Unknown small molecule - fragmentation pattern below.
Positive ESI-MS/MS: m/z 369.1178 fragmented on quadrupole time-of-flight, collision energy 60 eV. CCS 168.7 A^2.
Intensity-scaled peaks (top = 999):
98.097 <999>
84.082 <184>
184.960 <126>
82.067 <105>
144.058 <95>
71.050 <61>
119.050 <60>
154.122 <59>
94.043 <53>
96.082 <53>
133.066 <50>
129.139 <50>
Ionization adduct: [M+H]+. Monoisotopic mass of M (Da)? 368.1099. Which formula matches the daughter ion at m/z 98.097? C6H12N+. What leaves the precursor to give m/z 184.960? C10H20N2O. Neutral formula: C17H25BrN2O2. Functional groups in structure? amide; secondary amine; benzene ring; piperidine; aryl bromide. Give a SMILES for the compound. c1ccc(OCCCC(=O)N2CCCC(CNC)C2)c(Br)c1.
